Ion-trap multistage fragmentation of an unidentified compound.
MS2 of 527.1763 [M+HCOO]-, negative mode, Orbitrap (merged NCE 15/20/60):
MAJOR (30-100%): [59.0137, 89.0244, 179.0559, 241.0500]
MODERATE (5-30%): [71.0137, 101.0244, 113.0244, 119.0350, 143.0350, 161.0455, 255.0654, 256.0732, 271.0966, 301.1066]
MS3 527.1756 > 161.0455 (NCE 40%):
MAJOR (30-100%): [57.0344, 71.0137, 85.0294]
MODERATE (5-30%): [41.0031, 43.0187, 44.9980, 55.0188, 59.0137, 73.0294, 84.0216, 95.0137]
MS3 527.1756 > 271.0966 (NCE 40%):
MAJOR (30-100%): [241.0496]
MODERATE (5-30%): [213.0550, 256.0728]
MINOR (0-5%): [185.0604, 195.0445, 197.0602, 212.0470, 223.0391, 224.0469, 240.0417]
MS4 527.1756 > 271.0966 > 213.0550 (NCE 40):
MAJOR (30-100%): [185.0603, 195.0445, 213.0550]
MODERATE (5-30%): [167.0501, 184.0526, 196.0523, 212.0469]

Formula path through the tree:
C24H31O13- -(C18H22O8)-> C6H9O5-
C24H31O13- -(C8H16O9)-> C16H15O4- -(C3H6O)-> C13H9O3-
Formula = C23H30O11
Class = Stilbene glycosides
Smiles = COc1cc(C(CO)C(OC2OC(CO)C(O)C(O)C2O)c2ccc(O)c(OC)c2)ccc1O
